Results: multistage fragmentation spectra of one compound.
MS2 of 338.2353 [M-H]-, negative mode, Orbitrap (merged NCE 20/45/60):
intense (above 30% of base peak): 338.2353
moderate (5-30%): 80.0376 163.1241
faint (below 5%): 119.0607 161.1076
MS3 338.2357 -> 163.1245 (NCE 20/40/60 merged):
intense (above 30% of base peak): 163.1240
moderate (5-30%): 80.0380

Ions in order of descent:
C20H28N5- -(C10H13N3)-> C10H15N2-
{"formula": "C20H29N5", "smiles": "c1cc(CNC(c2ncc[nH]2)C2CCCCC2)cc(N2CCCC2)n1"}
